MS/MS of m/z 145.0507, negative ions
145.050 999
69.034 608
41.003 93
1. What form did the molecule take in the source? [M-H]-
2. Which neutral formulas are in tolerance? C6H10O4 (+0.5 ppm)
3. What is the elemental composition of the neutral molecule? C6H10O4
4. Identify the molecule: 4-hydroxyoxane-4-carboxylic acid
5. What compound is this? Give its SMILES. O=C(O)C1(O)CCOCC1
6. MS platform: Orbitrap ID-X
7. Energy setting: merged NCE 20/30/60
